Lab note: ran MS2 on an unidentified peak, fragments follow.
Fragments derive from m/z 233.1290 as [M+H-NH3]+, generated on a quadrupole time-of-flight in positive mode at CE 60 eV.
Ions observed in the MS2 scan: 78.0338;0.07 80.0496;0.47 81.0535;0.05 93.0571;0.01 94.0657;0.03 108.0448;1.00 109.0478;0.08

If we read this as [M+H-NH3]+, the neutral should be 233.1290 + 16.0193 = 249.1483 Da.
Within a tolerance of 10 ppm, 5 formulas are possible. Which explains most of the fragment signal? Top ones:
C13H19N3O2 +2.2 ppm, 92%
C10H20FN3O3 -2.4 ppm, 30%
C11H24NO3P -4.4 ppm, 0%
C8H20ClN7 +5.6 ppm, 88%
Fragment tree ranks C13H19N3O2 first (+2.2 ppm, RDBE 6).
Key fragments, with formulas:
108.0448 C6H6NO+, loss of C7H11NO
94.0657 C6H8N+, loss of C7H9NO2
80.0496 C5H6N+, loss of C8H11NO2
78.0338 C5H4N+, loss of C8H13NO2
Cleavage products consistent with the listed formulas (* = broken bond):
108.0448 *C(=O)c1cccn1C
94.0657 *CN(*)C1CCCC1
80.0496 *c1cccn1C
78.0338 *c1cccn1C
The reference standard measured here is 2-[N-cyclopentyl-1-(1-methyl-1H-pyrrol-2-yl)formamido]acetamide, C13H19N3O2, O=C(c1cccn1C)N(CC(N)=O)C1CCCC1.
